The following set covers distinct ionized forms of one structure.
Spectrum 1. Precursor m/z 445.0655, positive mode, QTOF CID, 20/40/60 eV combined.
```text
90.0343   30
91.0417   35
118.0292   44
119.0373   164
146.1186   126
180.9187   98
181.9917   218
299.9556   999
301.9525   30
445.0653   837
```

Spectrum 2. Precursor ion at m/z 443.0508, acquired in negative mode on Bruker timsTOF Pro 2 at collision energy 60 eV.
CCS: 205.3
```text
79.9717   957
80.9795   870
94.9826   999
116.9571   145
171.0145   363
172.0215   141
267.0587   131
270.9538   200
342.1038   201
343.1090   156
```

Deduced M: 444.0582 from 445.0655 as [M+H]+, 444.0581 from 443.0508 as [M-H]-.
formula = C18H21ClN2O5S2
fragments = from the [M+H]+ precursor, 299.9556 C11H7ClNO3S2+; 181.9917 C7H4NO3S+; 180.9187 C4H2ClO2S2+; 146.1186 C7H16NO2+; 118.0292 C7H4NO+
smiles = C1(CCO)CN(C(=O)c2ccc(NS(=O)(=O)c3ccc(Cl)s3)cc2)CC1CO
name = 5-chloro-N-{4-[3-(2-hydroxyethyl)-4-(hydroxymethyl)pyrrolidine-1-carbonyl]phenyl}thiophene-2-sulfonamide
